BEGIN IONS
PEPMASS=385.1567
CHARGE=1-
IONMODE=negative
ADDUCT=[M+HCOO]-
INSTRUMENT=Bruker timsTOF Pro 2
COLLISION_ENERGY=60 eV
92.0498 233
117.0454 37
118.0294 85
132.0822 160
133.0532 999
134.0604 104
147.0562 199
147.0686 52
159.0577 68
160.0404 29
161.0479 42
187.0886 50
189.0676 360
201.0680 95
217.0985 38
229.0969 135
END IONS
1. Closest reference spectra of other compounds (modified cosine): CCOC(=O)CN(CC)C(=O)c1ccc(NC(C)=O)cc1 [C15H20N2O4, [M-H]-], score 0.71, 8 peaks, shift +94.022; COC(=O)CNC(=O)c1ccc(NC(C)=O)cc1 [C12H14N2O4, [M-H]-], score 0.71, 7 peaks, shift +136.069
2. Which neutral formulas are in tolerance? C20H21FN2O2 (-0.6 ppm), C12H23ClF2N6O (-1.5 ppm), C20H24N2OS (-7.2 ppm); 45 CHNOPSFCl formulas within 10 ppm
3. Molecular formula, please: C20H21FN2O2
4. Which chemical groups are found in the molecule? amide; benzene ring; aryl fluoride
5. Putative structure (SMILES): CC(=O)Nc1ccc(C(=O)N(CCc2cccc(F)c2)C2CC2)cc1
6. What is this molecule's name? N-cyclopropyl-4-acetamido-N-[2-(3-fluorophenyl)ethyl]benzamide
